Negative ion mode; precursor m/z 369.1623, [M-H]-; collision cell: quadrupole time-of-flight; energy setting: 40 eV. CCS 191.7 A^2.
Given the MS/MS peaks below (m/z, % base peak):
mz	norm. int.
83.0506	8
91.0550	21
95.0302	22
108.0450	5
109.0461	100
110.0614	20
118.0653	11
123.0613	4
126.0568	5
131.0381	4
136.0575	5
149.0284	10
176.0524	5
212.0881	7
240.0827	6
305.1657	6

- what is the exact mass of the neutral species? 370.1693
- Which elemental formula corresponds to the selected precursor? C21H22FN2O3-
- Peak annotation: 109.0461 C7H6F-; 95.0302 C6H4F-; 91.0550 C7H7-
- Ion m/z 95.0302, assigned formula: C6H4F-
- Seeing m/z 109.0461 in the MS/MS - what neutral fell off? C14H16N2O3
- Neutral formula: C21H23FN2O3
- rdbe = 11
- What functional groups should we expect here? carboxylic acid, amide, secondary amine, benzene ring, piperidine, aryl fluoride
- Resolved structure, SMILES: O=C(O)C1CCC(C(=O)N(Cc2ccccc2)Cc2ccc(F)cc2)CN1
- What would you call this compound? 5-{benzyl[(4-fluorophenyl)methyl]carbamoyl}piperidine-2-carboxylic acid
